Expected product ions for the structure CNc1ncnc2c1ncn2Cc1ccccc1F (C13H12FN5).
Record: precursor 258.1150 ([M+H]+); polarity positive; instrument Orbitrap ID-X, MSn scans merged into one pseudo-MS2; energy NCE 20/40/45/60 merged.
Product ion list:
"Peak","M/Z","rel. int."
"1","57.0136","221"
"2","59.0292","67"
"3","63.0230","88"
"4","83.0292","396"
"5","89.0386","34"
"6","109.0448","1000"
"7","258.1153","370"
